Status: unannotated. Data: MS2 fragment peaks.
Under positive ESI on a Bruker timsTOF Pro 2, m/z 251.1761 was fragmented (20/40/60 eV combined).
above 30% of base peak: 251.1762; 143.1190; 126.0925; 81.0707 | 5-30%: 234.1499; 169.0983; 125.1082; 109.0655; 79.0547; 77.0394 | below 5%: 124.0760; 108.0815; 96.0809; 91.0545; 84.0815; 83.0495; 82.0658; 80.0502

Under [M+H]+, neutral M equals 251.1761 - 1.0073 = 250.1688 Da.
10 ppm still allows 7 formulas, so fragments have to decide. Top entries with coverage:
C7H22N8S 0.0 ppm, 23%
C14H22N2O2 +2.8 ppm, 99%
C7H19FN8O +8.9 ppm, 80%
m/z 169.0983: C8H13N2O2+ (C14H22N2O2); unassigned (C7H19FN8O).
best_formula=C14H22N2O2 ppm_error=+2.8 rdbe=5
Peak-by-peak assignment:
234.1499 C14H20NO2+, loss of ammonia (H3N)
143.1190 C7H15N2O+, loss of C7H8O
126.0925 C7H12NO+, loss of C7H11NO
125.1082 C7H13N2+, loss of C7H10O2
109.0655 C7H9O+, loss of C7H14N2O
81.0707 C6H9+, loss of C8H14N2O2
79.0547 C6H7+, loss of C8H16N2O2
Bond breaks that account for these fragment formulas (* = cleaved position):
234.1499 *C(=O)CC1CCCN(C(=O)C2CC2C2CC2)C1
143.1190 *N1CCCC(CC(N)=O)C1
109.0655 *C(=O)C1CC1C1CC1
81.0707 *C1CC1C1CC1
Formula C14H22N2O2 - structure NC(=O)CC1CCCN(C(=O)C2CC2C2CC2)C1.
